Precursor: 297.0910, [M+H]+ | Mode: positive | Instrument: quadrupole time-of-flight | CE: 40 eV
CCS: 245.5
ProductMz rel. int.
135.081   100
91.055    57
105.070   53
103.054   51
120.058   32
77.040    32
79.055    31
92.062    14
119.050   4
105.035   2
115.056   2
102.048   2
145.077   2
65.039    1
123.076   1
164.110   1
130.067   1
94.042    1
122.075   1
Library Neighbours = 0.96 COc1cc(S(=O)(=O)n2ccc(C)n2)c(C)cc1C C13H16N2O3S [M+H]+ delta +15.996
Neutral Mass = 296.0831
Formula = C13H16N2O4S
Smiles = COc1c(C)cc(C)cc1S(=O)(=O)Nc1cnoc1C
